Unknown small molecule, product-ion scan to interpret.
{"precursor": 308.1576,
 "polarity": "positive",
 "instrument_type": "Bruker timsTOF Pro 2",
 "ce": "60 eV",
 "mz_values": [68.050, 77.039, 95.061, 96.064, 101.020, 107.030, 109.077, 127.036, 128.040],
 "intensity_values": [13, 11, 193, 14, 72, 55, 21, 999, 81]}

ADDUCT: [M+H]+
FORMULA: C16H19F2N3O
SMILES: CCC(NC(=O)CCc1cnn(C)c1)c1cc(F)ccc1F
